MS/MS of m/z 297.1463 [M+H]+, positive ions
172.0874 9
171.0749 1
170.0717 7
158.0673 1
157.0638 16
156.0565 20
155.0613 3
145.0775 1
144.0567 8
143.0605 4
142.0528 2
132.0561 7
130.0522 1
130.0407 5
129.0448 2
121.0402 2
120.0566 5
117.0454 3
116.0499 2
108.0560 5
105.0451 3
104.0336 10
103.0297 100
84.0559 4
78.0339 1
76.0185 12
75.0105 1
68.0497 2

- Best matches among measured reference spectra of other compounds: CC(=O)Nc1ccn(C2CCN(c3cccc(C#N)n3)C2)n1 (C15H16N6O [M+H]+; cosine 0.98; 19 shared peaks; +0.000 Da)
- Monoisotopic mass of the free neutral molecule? 296.1386
- MolecularFormula: C15H16N6O
- Assign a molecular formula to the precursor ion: C15H17N6O+
- Annotation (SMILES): CC(=O)Nc1ccn(C2CCN(c3ccc(C#N)cn3)C2)n1
- MS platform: Bruker timsTOF Pro 2
- CE: 60 eV
- CCS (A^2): 166.5
